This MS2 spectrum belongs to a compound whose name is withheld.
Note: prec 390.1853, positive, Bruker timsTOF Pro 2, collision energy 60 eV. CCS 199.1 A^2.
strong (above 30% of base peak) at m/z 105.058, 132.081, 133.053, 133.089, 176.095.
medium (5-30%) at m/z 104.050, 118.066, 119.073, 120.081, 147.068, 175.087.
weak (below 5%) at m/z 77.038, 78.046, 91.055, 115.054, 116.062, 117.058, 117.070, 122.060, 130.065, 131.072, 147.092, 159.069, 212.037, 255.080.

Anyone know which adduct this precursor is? [M+H]+. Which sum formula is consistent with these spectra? C20H27N3O3S. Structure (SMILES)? C(CN(CC)c1ccccc1C)NC(=O)c1ccc(C)c(NS(C)(=O)=O)c1. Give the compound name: N-{2-[ethyl(2-methylphenyl)amino]ethyl}-3-methanesulfonamido-4-methylbenzamide.
